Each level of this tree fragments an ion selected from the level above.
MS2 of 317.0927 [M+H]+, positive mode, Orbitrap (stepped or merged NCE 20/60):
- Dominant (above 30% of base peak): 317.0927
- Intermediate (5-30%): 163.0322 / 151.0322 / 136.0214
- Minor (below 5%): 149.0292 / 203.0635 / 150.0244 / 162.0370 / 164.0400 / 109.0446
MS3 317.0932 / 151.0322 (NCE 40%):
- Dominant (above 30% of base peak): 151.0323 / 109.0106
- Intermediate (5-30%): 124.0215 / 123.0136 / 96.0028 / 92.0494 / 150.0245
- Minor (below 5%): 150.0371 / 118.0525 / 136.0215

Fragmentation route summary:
C14H16F3N2OS+, minus C7H9F3O gives C7H7N2S+
FORMULA	C14H15F3N2OS
SMILES	OC(C1CCN(c2nc3ccccc3s2)CC1)C(F)(F)F
